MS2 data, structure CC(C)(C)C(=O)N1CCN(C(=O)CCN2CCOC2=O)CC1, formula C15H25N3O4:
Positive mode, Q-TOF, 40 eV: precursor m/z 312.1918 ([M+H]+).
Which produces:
87.092 8
88.040 2
98.061 2
100.040 100
141.103 5
142.051 50
228.135 5
Ion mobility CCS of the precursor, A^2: 168.9
